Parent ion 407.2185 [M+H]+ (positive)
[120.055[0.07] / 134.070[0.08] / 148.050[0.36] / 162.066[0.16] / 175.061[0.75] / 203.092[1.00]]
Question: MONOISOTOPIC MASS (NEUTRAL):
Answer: 406.2117
Question: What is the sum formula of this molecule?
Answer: C22H26N6O2
Question: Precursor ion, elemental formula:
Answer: C22H27N6O2+
Question: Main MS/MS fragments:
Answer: 203.092 C10H11N4O+, 175.061 C8H7N4O+, 148.050 C7H6N3O+
Question: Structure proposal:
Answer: c1(-c2cnn(CC)c2)nn(C)cc1C(=O)NC1CCCN(c2ccc(C)cc2)C1=O
Question: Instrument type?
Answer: Orbitrap ID-X
Question: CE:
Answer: NCE 60
